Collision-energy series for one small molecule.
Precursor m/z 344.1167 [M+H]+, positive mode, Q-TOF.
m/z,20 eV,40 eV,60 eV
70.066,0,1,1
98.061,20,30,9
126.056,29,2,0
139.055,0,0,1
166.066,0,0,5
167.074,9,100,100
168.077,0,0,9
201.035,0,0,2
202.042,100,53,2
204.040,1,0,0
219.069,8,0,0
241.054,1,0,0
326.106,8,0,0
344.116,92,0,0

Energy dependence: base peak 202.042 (C12H9ClN+) at low CE -> 167.074 (C12H9N+) at high CE.
1. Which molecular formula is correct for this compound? C18H18ClN3O2
2. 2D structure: O=C(CN1CCCC1=O)NC(c1cccc(Cl)c1)c1ccccn1
3. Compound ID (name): N-[(3-chlorophenyl)(pyridin-2-yl)methyl]-2-(2-oxopyrrolidin-1-yl)acetamide
